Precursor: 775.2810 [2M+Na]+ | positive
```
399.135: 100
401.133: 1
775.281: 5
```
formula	C19H24N2O4S
fragments	399.135 C19H24N2NaO4S+
instrument	Bruker timsTOF Pro 2
collision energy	20 eV
ccs	256.1
